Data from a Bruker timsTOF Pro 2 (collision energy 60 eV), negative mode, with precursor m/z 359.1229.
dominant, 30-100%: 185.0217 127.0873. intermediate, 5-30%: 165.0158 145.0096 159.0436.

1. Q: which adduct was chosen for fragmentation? [M+HCOO]-
2. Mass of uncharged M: 314.1242
3. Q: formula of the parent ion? C16H18F3N2O4-
4. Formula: C15H17F3N2O2
5. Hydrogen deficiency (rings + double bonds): 7
6. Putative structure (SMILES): NC(=O)C1CCCN(C(=O)Cc2cccc(C(F)(F)F)c2)C1
